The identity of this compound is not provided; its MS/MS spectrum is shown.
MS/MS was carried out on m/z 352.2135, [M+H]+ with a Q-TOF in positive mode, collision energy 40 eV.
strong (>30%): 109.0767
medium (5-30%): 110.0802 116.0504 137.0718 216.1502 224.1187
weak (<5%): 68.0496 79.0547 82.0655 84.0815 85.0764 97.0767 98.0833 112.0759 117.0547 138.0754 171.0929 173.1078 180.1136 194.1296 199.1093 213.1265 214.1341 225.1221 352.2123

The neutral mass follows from [M+H]+ as 352.2135 - 1.0073 = 351.2062 Da.
Within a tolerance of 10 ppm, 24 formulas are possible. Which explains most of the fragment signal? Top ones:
C20H25N5O +0.9 ppm, 90%
C17H26FN5O2 -2.4 ppm, 87%
C18H30N3O2P -3.8 ppm, 87%
C19H30ClN3O -4.3 ppm, 83%
C17H29N5OS -8.7 ppm, 86%
Best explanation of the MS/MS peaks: C20H25N5O (+0.9 ppm, RDBE 11).
Candidate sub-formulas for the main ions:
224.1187 C14H14N3+, loss of C6H12N2O
216.1502 C13H18N3+, loss of C7H8N2O
214.1341 C13H16N3+, loss of C7H10N2O
180.1136 C9H14N3O+, loss of C11H12N2
171.0929 C11H11N2+, loss of C9H15N3O
137.0718 C7H9N2O+, loss of C13H17N3
116.0504 C8H6N+, loss of C12H20N4O
109.0767 C6H9N2+, loss of C14H17N3O
Substructures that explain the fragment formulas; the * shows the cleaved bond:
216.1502 *N1CCN(Cc2ccc(C#N)cc2)CC1C
214.1341 *N1CCN(Cc2ccc(C#N)cc2)CC1C
137.0718 *C(=O)Cn1nc(C)cc1C
116.0504 *Cc1ccc(C#N)cc1
Identified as 4-({4-[2-(3,5-dimethyl-1H-pyrazol-1-yl)acetyl]-3-methylpiperazin-1-yl}methyl)benzonitrile (C20H25N5O); SMILES: Cc1cc(C)n(CC(=O)N2CCN(Cc3ccc(C#N)cc3)CC2C)n1
